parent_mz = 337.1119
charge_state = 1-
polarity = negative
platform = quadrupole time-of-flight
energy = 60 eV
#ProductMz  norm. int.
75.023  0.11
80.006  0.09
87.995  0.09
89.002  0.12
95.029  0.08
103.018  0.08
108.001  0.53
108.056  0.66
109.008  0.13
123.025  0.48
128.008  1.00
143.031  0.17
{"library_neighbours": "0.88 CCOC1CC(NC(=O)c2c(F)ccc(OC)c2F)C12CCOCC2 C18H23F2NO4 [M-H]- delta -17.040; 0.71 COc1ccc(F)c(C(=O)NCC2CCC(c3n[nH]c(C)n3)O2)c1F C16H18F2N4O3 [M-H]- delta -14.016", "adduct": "[M-H]-", "neutral_mass": "338.1190", "candidate_formulas": "C15H16F2N4O3 (+0.4 ppm), C12H20ClF5N2O (+2.2 ppm), C18H18N4OS (-2.8 ppm), C18H15FN4O2 (+3.8 ppm), C8H21F2N4O6P (+7.4 ppm); 72 CHNOPSFCl formulas within 10 ppm", "formula": "C15H16F2N4O3", "fragments": "143.031 C7H5F2O-, 108.056 C5H6N3-, 103.018 C7H3O-, 95.029 C6H4F-", "smiles": "O=C(NCC1CCC(c2ncn[nH]2)O1)c1c(F)ccc(OC)c1F"}
